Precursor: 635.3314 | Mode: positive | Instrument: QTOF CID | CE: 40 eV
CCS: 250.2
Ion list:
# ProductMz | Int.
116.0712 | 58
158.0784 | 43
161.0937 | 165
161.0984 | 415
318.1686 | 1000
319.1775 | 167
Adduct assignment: [2M+H]+
What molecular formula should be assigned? C18H23NO4
Identified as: 1-[2-(6-methoxy-1,2,3,4-tetrahydronaphthalen-1-yl)acetyl]pyrrolidine-3-carboxylic acid
Predicted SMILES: COc1ccc2c(c1)CCCC2CC(=O)N1CCC(C(=O)O)C1
